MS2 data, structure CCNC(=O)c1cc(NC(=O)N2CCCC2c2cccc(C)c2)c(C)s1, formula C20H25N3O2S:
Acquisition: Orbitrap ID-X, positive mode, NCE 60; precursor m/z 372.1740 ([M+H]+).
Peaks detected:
Major (> 30 %): 105.0695,119.0488,130.0774,145.1009 | Moderate (5–30 %): 69.0331,81.0570,82.0284,91.0539,109.0644,114.0369,117.0695,120.0805,140.0161,143.0852,160.1119,165.9955 | Minor (≤ 5 %): 67.0539,70.0648,128.0617,129.0694
